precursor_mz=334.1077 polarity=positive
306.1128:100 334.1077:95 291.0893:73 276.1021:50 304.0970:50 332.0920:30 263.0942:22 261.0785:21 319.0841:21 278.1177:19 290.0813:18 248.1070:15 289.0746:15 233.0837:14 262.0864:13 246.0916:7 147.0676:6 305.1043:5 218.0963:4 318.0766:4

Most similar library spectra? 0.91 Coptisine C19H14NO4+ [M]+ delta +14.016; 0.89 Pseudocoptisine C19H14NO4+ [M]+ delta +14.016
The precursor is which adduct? [M]+
Which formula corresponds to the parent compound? C20H16NO4+
Interpreted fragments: 306.1128 C19H16NO3+, 291.0893 C18H13NO3+, 276.1021 C18H14NO2+
Natural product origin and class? Alkaloids / Tyrosine alkaloids
Connectivity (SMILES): Cc1c2[n+](cc3c4c(ccc13)OCO4)CCc1cc3c(cc1-2)OCO3
Record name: Corysamine
In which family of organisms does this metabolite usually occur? Papaveraceae
Instrument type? Orbitrap ID-X
CE: NCE 60%
